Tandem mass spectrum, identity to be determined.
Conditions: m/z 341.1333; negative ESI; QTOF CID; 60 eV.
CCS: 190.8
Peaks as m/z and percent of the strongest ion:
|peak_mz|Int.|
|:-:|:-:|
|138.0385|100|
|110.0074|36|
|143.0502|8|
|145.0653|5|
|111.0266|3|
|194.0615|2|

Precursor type [M-H]-; M(neutral) = 341.1333 + 1.0073 = 342.1406 Da.
Formula: C19H22N2O2S, +1.1 ppm, RDBE 10 (one of 65 candidates at 10 ppm).
Consistent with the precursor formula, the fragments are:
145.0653 C10H9O-, loss of C9H12N2OS
143.0502 C10H7O-, loss of C9H14N2OS
138.0385 C7H8NS-, loss of C12H13NO2
110.0074 C5H4NS-, loss of C14H17NO2
Rough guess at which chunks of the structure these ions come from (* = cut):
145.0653 *C1(O)CCc2ccccc2C1
138.0385 *c1nc2c(s1)CCCC2
The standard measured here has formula C19H22N2O2S and structure O=C(NCc1nc2c(s1)CCCC2)C1(O)CCc2ccccc2C1.
